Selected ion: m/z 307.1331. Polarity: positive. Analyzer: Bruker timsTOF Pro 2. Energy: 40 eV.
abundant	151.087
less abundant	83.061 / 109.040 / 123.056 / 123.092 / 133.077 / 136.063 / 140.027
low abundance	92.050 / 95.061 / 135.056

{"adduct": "[M+H]+", "candidate_formulas": "C7H21Cl2FN8 (+2.6 ppm), C15H19ClN4O (+3.5 ppm), C15H18F4O2 (+5.0 ppm); 41 CHNOPSFCl formulas within 10 ppm", "formula": "C15H19ClN4O", "groups": "amide; pyridine; pyrazole; aryl chloride", "smiles": "Cc1n[nH]c(C(C)C)c1C(=O)NC(C)c1ccc(Cl)cn1", "name": "N-[(1S)-1-(5-chloropyridin-2-yl)ethyl]-3-methyl-5-(propan-2-yl)-1H-pyrazole-4-carboxamide"}
